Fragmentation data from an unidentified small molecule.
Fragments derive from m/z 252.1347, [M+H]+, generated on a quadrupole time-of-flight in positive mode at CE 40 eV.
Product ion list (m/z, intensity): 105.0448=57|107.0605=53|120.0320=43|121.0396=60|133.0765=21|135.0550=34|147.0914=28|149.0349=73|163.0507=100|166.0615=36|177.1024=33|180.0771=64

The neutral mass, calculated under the [M+H]+ assumption, is 252.1347 - 1.0073 = 251.1274 Da.
9 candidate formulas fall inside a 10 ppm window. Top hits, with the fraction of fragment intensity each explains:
C12H17N3O3 +1.7 ppm, 100%
C10H22NO4P -4.9 ppm, 54%
C7H18ClN7O +5.1 ppm, 58%
C11H22ClNO3 -5.6 ppm, 39%
C10H14FN7 -8.2 ppm, 55%
C12H17N3O3 accounts for m/z 147.0914 as C9H11N2+, something the runner-up C7H18ClN7O cannot do.
The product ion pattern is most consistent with C12H17N3O3 (mass error +1.7 ppm, RDBE 6).
Interpretation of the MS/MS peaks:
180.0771 C8H10N3O2+, loss of C4H8O
163.0507 C8H7N2O2+, loss of C4H11NO
149.0349 C7H5N2O2+, loss of C5H13NO
121.0396 C6H5N2O+, loss of C6H13NO2
105.0448 C6H5N2+, loss of C6H13NO3
These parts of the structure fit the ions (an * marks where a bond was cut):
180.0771 *CNc1cnc(OC)c(C(N)=O)c1
163.0507 *CNc1cnc(OC)c(C(*)=O)c1
149.0349 *c1cnc(OC)c(C(N)=O)c1
The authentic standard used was 2-methoxy-5-{[(3-methyloxetan-3-yl)methyl]amino}pyridine-3-carboxamide, C12H17N3O3, SMILES COc1ncc(NCC2(C)COC2)cc1C(N)=O.
